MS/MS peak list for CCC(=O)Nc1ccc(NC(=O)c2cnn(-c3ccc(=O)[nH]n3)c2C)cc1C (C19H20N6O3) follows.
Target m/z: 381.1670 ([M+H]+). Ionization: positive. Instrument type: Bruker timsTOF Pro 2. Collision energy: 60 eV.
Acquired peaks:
>30%: 203.0574 [C9H7N4O2+], 148.0516, 146.0484
5-30%: 122.0356 [C5H4N3O+], 109.0403 [C5H5N2O+], 108.0559 [C5H6N3+], 136.0514, 175.0633 [C8H7N4O+], 120.0563, 118.0530 [C7H6N2+]
<5%: 121.0764 [C7H9N2+], 80.0135 [C4H2NO+], 177.0780 [C8H9N4O+], 119.0602 [C7H7N2+], 162.0305, 147.0678 [C7H7N4+], 105.0455, 145.0413 [C8H5N2O+], 134.0354
CCS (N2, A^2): 205.5
